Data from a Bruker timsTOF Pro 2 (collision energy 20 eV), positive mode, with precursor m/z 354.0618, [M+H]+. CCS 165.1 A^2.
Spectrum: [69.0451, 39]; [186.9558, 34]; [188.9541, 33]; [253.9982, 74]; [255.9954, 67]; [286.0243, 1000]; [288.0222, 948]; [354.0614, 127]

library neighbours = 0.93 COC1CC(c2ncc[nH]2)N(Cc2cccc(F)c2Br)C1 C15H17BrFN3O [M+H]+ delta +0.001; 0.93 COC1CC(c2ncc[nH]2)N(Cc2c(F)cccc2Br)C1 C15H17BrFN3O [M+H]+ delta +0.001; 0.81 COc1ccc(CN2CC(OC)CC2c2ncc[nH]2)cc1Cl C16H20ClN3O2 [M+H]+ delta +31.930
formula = C15H17BrFN3O
fragments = 286.0243 C12H14BrFNO+; 253.9982 C11H10BrFN+; 186.9558 C7H5BrF+; 69.0451 C3H5N2+
smiles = COC1CC(c2ncc[nH]2)N(Cc2ccc(F)cc2Br)C1
